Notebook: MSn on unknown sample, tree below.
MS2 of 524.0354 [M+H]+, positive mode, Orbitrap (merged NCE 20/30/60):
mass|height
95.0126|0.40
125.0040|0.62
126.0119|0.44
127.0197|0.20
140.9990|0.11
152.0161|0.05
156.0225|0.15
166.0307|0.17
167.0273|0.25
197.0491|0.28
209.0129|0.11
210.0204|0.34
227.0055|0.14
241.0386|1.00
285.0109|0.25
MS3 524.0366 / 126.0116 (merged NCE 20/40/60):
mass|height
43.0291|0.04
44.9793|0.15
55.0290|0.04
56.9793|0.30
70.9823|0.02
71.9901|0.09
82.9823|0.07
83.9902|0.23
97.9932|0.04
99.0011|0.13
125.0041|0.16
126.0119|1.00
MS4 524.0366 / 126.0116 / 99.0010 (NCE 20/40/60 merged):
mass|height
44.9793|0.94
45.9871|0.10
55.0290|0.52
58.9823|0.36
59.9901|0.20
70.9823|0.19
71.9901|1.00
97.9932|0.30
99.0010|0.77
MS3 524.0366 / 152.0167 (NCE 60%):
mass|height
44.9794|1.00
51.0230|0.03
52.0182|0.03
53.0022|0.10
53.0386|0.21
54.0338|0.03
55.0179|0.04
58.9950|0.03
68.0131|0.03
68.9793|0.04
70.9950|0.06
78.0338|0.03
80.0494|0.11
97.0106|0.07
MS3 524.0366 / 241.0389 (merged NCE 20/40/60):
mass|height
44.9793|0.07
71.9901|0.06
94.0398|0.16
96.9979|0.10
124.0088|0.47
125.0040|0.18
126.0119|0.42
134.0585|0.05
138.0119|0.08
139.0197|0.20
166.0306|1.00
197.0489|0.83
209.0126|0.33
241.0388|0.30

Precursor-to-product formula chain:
C19H18N5O7S3+, minus C15H14N2O7S2 gives C4H4N3S+, minus CHN gives C3H3N2S+
C19H18N5O7S3+, minus C12H12N4O6S2 gives C7H6NOS+
C19H18N5O7S3+, minus C11H9NO4S2 gives C8H9N4O3S+
formula: C19H17N5O7S3
class: Organoheterocyclic compounds > Lactams > Beta lactams
smiles: O=C(NC1C(=O)N2C(C(=O)O)=C(CSC(=O)c3ccco3)CSC12)C(=NOC)c1csc(N)n1
name: Ceftiofur
